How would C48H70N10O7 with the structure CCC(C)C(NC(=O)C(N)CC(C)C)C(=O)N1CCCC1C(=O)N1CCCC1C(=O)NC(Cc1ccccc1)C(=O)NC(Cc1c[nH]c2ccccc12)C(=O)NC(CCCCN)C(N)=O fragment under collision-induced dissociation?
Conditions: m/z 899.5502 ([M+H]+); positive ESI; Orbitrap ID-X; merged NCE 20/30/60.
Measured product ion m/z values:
70.065, 100 (C4H8N+); 84.081, 19 (C5H10N+); 86.096, 18 (C5H12N+); 98.060, 24; 120.080, 45 (C8H10N+); 126.055, 13; 129.102, 20 (C6H13N2O+); 132.081, 6 (C9H10N+); 159.092, 30 (C10H11N2+); 170.060, 14; 175.087, 7; 217.134, 22; 227.175, 10 (C12H23N2O2+); 245.128, 8; 315.181, 9 (C17H23N4O2+); 342.181, 27; 528.260, 10 (C30H34N5O4+); 656.355, 14 (C36H46N7O5+); 673.381, 33 (C36H49N8O5+); 899.547, 7 (C48H71N10O7+).
